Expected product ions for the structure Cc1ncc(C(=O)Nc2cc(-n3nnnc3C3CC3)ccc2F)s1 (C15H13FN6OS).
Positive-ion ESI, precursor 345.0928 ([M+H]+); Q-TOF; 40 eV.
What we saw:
98.0063;1.00
100.0219;0.05
126.0013;0.47
127.9968;0.03
163.0670;0.02
166.0119;0.02
190.0781;0.07
194.0073;0.15
218.0724;0.03
302.0755;0.15
CCS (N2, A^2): 183.4
